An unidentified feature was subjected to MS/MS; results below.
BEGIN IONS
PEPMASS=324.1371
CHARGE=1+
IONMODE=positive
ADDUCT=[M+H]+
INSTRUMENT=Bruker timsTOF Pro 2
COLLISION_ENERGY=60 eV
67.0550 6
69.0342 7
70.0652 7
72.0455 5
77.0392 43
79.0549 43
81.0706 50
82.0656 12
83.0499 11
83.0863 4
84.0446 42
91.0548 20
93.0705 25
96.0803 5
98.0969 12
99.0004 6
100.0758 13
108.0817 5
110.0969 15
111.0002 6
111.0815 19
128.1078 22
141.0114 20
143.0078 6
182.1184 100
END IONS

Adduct [M+H]+ -> M = 324.1371 - 1.0073 = 323.1298 Da
formula_candidates=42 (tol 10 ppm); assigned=C17H22ClNO3; error=+3.1 ppm; rdbe=7
Here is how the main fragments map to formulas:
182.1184 C10H16NO2+, loss of C7H7ClO
141.0114 C7H6ClO+, loss of C10H17NO2
128.1078 C7H14NO+, loss of C10H9ClO2
93.0705 C7H9+, loss of C10H14ClNO3
91.0548 C7H7+, loss of C10H16ClNO3
84.0446 C4H6NO+, loss of C13H17ClO2
81.0706 C6H9+, loss of C11H14ClNO3
79.0549 C6H7+, loss of C11H16ClNO3
77.0392 C6H5+, loss of C11H18ClNO3; phenyl
Each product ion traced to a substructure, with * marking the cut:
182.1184 *CC(*)C(=O)N1CC2(CCOCC2)C1
141.0114 *C(*)Oc1ccccc1Cl
128.1078 *N1CC2(CCOCC2)C1
79.0549 *c1ccccc1*
Output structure CCC(Oc1ccccc1Cl)C(=O)N1CC2(CCOCC2)C1, formula C17H22ClNO3.
